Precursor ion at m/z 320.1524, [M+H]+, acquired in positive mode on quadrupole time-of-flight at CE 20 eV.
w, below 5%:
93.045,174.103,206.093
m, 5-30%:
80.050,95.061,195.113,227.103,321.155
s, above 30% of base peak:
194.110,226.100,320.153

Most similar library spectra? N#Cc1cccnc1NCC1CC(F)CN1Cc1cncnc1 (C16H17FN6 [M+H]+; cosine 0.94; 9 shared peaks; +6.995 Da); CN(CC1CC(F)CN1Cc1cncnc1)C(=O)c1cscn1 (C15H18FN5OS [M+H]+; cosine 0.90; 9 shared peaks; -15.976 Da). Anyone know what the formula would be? C15H18FN5O2. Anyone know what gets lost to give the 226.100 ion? C5H6N2. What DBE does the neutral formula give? 9. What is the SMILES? CN(CC1CC(F)CN1Cc1cncnc1)C(=O)c1ccon1.
